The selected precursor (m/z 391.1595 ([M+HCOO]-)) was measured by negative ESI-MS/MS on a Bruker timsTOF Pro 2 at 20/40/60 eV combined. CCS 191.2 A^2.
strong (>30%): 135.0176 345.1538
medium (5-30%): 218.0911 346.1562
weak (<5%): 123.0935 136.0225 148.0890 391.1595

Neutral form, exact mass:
346.1617
Proposed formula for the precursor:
C16H22F3N4O4-
Product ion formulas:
345.1538 C15H20F3N4O2-; 218.0911 C9H11F3N3-; 135.0176 C4H2F3N2-
Q: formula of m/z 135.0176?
C4H2F3N2-
Which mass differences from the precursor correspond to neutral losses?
CH2O2 (formic acid from the adduct) to 345.1538
Empirical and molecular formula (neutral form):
C15H21F3N4O2
IHD?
6
Which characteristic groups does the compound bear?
urea, piperidine, pyrazole, trifluoromethyl
Give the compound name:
N-(oxan-4-yl)-4-[3-(trifluoromethyl)-1H-pyrazol-1-yl]piperidine-1-carboxamide
Tentative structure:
O=C(NC1CCOCC1)N1CCC(n2ccc(C(F)(F)F)n2)CC1
